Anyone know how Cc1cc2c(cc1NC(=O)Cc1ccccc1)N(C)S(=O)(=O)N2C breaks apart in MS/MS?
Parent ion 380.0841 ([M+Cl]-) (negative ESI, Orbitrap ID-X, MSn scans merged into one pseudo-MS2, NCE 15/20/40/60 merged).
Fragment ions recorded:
344.1084 57
280.1452 100
186.0672 7
176.0827 12
91.0550 31
